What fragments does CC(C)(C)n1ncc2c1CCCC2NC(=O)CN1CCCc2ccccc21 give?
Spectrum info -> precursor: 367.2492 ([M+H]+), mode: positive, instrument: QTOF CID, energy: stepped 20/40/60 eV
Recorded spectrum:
pico m/z 94.0655, int. 7 (C6H8N+)
pico m/z 121.0764, int. 100 (C7H9N2+)
pico m/z 146.0969, int. 28 (C10H12N+)
pico m/z 177.1393, int. 3 (C11H17N2+)
pico m/z 191.1185, int. 11 (C11H15N2O+)
pico m/z 311.1876, int. 19 (C18H23N4O+)
pico m/z 367.2501, int. 18 (C22H31N4O+)
Collision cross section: 187.9
